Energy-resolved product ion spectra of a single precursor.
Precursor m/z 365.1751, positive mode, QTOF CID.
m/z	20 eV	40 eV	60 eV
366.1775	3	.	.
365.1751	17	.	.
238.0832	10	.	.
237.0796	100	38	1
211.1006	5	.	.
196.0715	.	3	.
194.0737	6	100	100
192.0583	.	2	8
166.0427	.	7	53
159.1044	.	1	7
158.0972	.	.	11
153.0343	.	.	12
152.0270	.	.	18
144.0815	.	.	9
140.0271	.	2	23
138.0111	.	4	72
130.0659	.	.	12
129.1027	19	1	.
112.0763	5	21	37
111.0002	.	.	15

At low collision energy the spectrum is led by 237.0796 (C12H14ClN2O+); at high energy, 194.0737 (C11H13ClN+) takes over.
Adduct: [M+H]+
Fragments: 237.0796 C12H14ClN2O+; 194.0737 C11H13ClN+; 166.0427 C9H9ClN+; 158.0972 C11H12N+; 152.0270 C8H7ClN+; 140.0271 C7H7ClN+; 138.0111 C7H5ClN+; 130.0659 C9H8N+
Formula: C18H25ClN4O2
Smiles: O=C(NCCNC(=O)C1CC1)NC1CCCN(c2ccccc2Cl)C1
